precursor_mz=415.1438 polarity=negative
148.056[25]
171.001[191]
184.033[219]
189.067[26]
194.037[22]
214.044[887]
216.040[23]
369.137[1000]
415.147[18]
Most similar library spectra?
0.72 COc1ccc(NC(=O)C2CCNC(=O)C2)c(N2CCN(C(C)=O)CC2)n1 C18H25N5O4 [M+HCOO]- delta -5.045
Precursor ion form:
[M+HCOO]-
Which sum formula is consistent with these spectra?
C18H24ClFN2O3
Proposed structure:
CCC(NC(=O)N1CCOC(c2ccc(F)c(Cl)c2)C1)C1CCCO1
MS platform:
Bruker timsTOF Pro 2
Collision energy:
20/40/60 eV combined
CCS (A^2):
197.8
